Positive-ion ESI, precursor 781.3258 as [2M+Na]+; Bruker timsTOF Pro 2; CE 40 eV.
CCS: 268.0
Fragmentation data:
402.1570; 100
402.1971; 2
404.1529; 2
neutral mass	379.1678
formula	C17H25N5O3S
